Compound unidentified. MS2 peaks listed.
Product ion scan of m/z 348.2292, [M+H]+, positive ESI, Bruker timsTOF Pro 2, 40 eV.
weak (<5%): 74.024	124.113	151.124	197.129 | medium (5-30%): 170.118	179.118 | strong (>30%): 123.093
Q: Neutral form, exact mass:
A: 347.2209
Q: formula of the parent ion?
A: C19H30N3O3+
Q: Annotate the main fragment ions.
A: 179.118 C10H15N2O+; 170.118 C9H16NO2+; 151.124 C9H15N2+; 124.113 C8H14N+; 123.093 C7H11N2+
Q: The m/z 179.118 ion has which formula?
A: C10H15N2O+
Q: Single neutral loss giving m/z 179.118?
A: C9H15NO2
Q: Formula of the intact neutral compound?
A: C19H29N3O3
Q: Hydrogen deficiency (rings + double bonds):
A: 7
Q: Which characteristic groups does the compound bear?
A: carboxylic acid; amide; pyrrolidine; pyrazole
Q: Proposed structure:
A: Cc1nn(C)c(C)c1CC(C)C(=O)N1C(C(=O)O)CC2CCCCC21
Q: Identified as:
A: 1-[2-methyl-3-(1,3,5-trimethyl-1H-pyrazol-4-yl)propanoyl]-octahydro-1H-indole-2-carboxylic acid
